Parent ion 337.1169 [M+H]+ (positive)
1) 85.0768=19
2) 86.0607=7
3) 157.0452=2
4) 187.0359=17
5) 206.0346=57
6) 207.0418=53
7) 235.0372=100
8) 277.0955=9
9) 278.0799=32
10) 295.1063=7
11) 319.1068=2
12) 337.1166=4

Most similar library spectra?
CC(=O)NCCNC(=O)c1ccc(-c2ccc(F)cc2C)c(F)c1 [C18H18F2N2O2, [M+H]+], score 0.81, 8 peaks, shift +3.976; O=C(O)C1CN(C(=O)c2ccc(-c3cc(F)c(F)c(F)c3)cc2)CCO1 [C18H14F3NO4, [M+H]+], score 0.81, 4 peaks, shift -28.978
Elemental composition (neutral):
C17H15F3N2O2
How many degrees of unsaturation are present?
10
Give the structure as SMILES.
C(CNC(C)=O)NC(=O)c1ccc(-c2cc(F)c(F)c(F)c2)cc1
Instrument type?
Bruker timsTOF Pro 2
CE:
20/40/60 eV combined
Collision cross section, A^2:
181.7
